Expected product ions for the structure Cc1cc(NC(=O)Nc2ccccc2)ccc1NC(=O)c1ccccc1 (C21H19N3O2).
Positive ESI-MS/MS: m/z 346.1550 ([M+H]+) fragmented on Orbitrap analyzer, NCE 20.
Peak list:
[346.154 | 1.00 = C21H20N3O2+; 253.097 | 0.56 = C15H13N2O2+; 94.065 | 0.26 = C6H8N+; 227.118 | 0.11 = C14H15N2O+; 225.102 | 0.03 = C14H13N2O+; 105.034 | 0.02 = C7H5O+]
